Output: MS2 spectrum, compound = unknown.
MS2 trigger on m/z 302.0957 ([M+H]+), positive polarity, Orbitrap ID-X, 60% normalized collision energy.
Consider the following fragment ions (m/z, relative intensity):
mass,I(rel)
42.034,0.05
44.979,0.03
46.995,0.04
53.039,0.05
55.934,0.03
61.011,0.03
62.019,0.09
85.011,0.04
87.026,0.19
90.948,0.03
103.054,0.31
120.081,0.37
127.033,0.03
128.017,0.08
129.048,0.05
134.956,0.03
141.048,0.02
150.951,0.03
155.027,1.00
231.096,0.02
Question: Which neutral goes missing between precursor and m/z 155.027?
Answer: C9H9NO
Question: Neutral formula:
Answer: C15H15N3O2S
Question: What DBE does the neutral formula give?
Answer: 10
Question: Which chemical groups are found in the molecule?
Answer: imide, urea, benzene ring, thiazole
Question: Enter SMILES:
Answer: Cc1nc(N2C(=O)NC(C)(c3ccccc3)C2=O)sc1C
